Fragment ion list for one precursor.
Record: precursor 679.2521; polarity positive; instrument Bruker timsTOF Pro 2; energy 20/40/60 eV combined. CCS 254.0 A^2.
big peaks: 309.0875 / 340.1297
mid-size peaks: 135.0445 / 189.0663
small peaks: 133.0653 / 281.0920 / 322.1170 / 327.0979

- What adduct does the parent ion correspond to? [2M+H]+
- Which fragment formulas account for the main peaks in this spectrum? 340.1297 C18H18N3O4+; 309.0875 C17H13N2O4+; 189.0663 C10H9N2O2+; 135.0445 C8H7O2+
- Label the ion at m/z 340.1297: C18H18N3O4+
- what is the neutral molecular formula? C18H17N3O4
- How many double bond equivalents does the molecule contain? 12
- Moieties: amide, methoxy, benzene ring
- Write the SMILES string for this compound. CNC(=O)c1cccc(OCc2nnc(-c3ccc(OC)cc3)o2)c1
